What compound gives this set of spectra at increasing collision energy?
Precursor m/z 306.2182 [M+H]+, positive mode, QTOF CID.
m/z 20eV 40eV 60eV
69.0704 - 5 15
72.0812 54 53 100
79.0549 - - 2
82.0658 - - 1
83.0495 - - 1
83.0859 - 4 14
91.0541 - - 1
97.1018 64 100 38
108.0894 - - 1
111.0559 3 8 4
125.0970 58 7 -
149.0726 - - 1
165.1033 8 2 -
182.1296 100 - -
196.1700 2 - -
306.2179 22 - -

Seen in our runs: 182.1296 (C9H16N3O+) tops the low-energy scan, 72.0812 (C4H10N+) tops the high-energy scan.
formula	C17H27N3O2
smiles	CC(C)C(NC(=O)CC1CCCCC1)c1nc(C2CC2)no1
